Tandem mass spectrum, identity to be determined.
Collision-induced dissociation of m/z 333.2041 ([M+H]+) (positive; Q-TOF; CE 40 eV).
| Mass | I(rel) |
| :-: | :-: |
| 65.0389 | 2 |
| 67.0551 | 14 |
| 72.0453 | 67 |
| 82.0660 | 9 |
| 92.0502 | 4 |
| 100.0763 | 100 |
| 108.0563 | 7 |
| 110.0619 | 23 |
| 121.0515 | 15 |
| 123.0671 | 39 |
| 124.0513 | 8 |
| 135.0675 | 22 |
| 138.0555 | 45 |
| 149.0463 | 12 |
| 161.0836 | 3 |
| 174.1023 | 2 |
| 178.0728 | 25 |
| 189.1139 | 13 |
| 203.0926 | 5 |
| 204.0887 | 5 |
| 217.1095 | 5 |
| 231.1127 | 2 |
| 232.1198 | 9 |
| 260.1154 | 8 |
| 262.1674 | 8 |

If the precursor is [M+H]+, then M = 333.2041 - 1.0073 = 332.1968 Da.
Formula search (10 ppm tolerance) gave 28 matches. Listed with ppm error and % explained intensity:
C13H25FN6O3 -1.2 ppm, 85%
C16H24N6O2 +2.3 ppm, 100%
C14H29N4O3P -2.7 ppm, 89%
C16H32N2OS2 +3.7 ppm, 75%
C15H28N2O6 +6.3 ppm, 75%
Assigned: C16H24N6O2; ppm error +2.3; rings + double bonds 8.
Fragments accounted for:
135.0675 C6H7N4+, loss of C10H18N2O2
123.0671 C5H7N4+, loss of C11H18N2O2
110.0619 C6H8NO+, loss of C10H17N5O
100.0763 C5H10NO+, loss of C11H15N5O
72.0453 C3H6NO+, loss of C13H19N5O
Explained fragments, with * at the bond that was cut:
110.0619 *C(=O)N1CCC(*)CC1
100.0763 *C(=O)N(CC)CC
The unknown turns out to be N,N-diethyl-4-[3-(1-methyl-1H-imidazol-2-yl)-1,2,4-oxadiazol-5-yl]piperidine-1-carboxamide; its formula is C16H24N6O2 and its SMILES is c1cnc(-c2noc(C3CCN(C(=O)N(CC)CC)CC3)n2)n1C.
